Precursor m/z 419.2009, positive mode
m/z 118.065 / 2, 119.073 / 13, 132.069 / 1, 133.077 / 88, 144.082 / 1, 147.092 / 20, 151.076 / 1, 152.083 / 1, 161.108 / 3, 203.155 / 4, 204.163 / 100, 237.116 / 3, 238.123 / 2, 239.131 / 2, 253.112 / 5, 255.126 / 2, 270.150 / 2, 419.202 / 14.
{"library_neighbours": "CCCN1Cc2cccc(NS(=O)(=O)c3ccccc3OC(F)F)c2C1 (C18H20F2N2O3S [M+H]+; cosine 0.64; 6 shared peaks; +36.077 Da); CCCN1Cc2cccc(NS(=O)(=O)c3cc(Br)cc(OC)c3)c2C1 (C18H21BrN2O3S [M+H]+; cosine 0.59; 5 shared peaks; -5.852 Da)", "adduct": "[M+H]+", "neutral_mass": "418.1926", "candidate_formulas": "C22H30N2O4S (+2.4 ppm), C24H31ClO4 (+6.1 ppm), C12H25F3N8O5 (+8.7 ppm); 130 CHNOPSFCl formulas within 10 ppm", "formula": "C22H30N2O4S", "smiles": "COc1cc(C)c(S(=O)(=O)Nc2cccc3c2CN(CCC(C)C)C3)cc1OC", "instrument": "Bruker timsTOF Pro 2", "collision_energy": "40 eV", "ccs": "201.7"}
